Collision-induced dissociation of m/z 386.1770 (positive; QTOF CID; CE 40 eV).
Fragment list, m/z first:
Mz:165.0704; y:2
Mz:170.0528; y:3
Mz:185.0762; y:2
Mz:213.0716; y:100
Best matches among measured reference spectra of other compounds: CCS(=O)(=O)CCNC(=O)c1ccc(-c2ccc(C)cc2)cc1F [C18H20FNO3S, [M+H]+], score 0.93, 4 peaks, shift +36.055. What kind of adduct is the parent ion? [M+H]+. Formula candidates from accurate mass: C23H20FN5 (-1.4 ppm), C22H24FNO4 (+2.0 ppm), C14H31N3O5S2 (-2.0 ppm), C16H33FNO2PS2 (+5.9 ppm), C20H32ClNS2 (+8.4 ppm); 79 CHNOPSFCl formulas within 10 ppm. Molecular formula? C22H24FNO4. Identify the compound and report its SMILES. Cc1ccc(-c2ccc(C(=O)N(CCC(=O)O)C3CCOCC3)c(F)c2)cc1. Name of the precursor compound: 3-(1-{3-fluoro-4'-methyl-[1,1'-biphenyl]-4-yl}-N-(oxan-4-yl)formamido)propanoic acid.
